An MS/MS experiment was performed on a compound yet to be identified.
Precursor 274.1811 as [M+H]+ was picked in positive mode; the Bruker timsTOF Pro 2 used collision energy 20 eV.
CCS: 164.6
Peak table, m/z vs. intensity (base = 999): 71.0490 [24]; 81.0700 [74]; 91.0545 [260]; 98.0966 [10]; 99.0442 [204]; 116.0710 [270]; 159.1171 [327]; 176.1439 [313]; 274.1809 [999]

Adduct [M+H]+ -> M = 274.1811 - 1.0073 = 273.1738 Da
Even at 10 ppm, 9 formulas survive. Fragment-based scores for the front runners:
C17H23NO2 +3.5 ppm, 100%
C10H20FN7O +9.1 ppm, 68%
C12H21F2N5 -9.8 ppm, 44%
Final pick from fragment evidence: C17H23NO2, at +3.5 ppm, RDBE 7.
Product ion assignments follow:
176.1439 C12H18N+, loss of C5H6O2
159.1171 C12H15+, loss of C5H9NO2
116.0710 C5H10NO2+, loss of C12H14
99.0442 C5H7O2+, loss of C12H17N
91.0545 C7H7+, loss of C10H17NO2
81.0700 C6H9+, loss of C11H15NO2
Formula C17H23NO2 - structure O=C(NCC1(c2ccccc2)CCCC1)C1CCOC1.
